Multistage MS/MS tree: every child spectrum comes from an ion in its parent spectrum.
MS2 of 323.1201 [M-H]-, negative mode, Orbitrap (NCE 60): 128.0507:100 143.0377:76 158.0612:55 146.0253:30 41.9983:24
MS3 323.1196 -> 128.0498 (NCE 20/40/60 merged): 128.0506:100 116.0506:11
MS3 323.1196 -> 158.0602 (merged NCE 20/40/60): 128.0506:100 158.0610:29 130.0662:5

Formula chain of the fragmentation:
C19H16FN2O2- -(C10H10FNO2)-> C9H6N-
C19H16FN2O2- -(C9H8FNO)-> C10H8NO-
Q: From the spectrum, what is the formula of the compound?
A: C19H17FN2O2
Q: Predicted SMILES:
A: COc1ccc2nccc(C(=O)NCCc3ccc(F)cc3)c2c1
Q: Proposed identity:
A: N-[2-(4-fluorophenyl)ethyl]-6-methoxyquinoline-4-carboxamide
